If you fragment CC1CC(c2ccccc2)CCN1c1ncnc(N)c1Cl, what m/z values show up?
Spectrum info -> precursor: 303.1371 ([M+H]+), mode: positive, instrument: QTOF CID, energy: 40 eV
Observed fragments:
{"x": [91.055,95.048,115.055,117.070,118.017,129.009,131.086,137.083,144.020,145.028,157.028,158.035,171.043,303.137],
 "height": [0.19,0.05,0.03,0.15,0.06,0.09,0.14,0.27,0.28,0.27,1.00,0.40,0.07,0.29],
 "label": ["C7H7+","C4H5N3+","C9H7+","C9H9+","","C4H4ClN3+","C10H11+","C6H9N4+","C4H5ClN4+","C4H6ClN4+","C5H6ClN4+","C5H7ClN4+","C6H8ClN4+","C16H20ClN4+"]}
CCS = 175.2
